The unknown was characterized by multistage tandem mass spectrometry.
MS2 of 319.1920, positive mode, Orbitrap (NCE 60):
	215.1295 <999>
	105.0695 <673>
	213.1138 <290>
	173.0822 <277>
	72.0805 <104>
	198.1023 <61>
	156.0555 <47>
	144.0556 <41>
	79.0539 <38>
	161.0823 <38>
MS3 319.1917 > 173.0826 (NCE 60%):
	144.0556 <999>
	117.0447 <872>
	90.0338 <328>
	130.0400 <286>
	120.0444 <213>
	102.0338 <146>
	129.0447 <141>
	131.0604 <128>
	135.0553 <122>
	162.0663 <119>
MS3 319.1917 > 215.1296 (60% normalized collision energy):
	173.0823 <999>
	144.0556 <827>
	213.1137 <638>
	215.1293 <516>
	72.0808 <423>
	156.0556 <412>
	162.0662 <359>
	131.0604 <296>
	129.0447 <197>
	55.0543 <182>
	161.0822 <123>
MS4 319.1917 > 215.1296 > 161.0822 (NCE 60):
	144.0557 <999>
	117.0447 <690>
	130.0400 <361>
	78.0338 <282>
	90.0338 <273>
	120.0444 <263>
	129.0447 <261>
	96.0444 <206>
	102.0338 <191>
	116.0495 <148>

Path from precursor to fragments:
C20H23N4+ -(C11H14)-> C9H9N4+
C20H23N4+ -(C8H8)-> C12H15N4+ -(C4H6)-> C8H9N4+
{"adduct": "[M+H]+", "formula": "C20H22N4", "smiles": "CC(Nc1nc(N2CCCC2)nc2ccccc12)c1ccccc1", "name": "importazole"}
